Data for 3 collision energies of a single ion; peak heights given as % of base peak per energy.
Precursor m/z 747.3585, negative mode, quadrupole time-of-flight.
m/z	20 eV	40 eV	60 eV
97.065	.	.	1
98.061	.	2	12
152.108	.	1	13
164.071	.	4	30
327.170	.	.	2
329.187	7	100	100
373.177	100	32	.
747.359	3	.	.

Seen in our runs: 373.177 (C20H25N2O5-) tops the low-energy scan, 329.187 (C19H25N2O3-) tops the high-energy scan.
- Adduct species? [2M-H]-
- Note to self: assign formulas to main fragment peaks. 373.177 C20H25N2O5-, 329.187 C19H25N2O3-, 164.071 C9H10NO2-, 152.108 C9H14NO-, 98.061 C5H8NO-
- Provide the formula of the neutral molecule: C20H26N2O5
- Inferred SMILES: CCOc1ccc(C(=O)N2CCC(NC(=O)C3(C(=O)O)CCC3)CC2)cc1
